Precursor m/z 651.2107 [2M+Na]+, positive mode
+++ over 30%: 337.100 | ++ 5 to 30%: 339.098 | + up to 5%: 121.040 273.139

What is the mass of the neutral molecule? 314.1100
What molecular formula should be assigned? C14H19FN2O3S
Any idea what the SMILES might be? CCC1C(=O)NCCN1S(=O)(=O)Cc1ccc(C)cc1F
MS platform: Bruker timsTOF Pro 2
CE: 20/40/60 eV combined
Collision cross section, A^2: 237.5
